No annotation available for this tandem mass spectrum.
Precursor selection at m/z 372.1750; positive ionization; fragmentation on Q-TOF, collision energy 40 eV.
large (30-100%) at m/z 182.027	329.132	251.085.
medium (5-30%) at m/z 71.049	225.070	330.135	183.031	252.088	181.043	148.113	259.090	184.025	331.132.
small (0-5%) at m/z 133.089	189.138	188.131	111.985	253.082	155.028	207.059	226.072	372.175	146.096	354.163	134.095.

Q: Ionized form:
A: [M+H]+
Q: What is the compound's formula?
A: C20H25N3O2S
Q: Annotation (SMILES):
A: Cc1cccc(N2CCN(C(=O)c3csc(C4CCCO4)n3)CC2)c1C
